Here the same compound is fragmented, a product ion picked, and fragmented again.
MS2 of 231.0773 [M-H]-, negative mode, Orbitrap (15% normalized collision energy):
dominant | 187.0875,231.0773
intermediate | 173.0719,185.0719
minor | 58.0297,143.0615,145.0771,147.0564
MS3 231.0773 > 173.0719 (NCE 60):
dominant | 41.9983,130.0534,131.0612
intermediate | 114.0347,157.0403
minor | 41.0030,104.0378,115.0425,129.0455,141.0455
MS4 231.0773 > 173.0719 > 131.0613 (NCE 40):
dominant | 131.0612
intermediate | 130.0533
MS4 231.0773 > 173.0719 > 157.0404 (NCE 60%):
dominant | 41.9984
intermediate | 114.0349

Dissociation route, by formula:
C12H11N2O3- -(C2H2O2)-> C10H9N2O- -(C2H2O)-> C8H7N2-
C12H11N2O3- -(C2H2O2)-> C10H9N2O- -(CH4)-> C9H5N2O-
Give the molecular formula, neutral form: C12H12N2O3. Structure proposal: CC(=O)Nc1cccc2c1ccn2CC(=O)O.
